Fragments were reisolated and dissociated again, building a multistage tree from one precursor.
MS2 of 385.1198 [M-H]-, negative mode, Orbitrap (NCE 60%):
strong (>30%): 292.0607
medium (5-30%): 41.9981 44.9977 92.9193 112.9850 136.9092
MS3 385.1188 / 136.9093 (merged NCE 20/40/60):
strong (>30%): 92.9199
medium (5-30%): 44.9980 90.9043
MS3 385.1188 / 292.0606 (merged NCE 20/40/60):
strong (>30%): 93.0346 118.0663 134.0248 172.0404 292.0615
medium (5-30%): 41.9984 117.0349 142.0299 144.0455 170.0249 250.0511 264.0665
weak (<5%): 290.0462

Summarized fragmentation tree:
C23H17N2O4-, minus C6H7N gives C17H10NO4-
Q: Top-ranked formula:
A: C23H18N2O4
Q: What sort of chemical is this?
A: Organic oxygen compounds > Organooxygen compounds
Q: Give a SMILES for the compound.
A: COc1ccc(C(=O)c2oc3cc(NC(=O)c4ccncc4)ccc3c2C)cc1
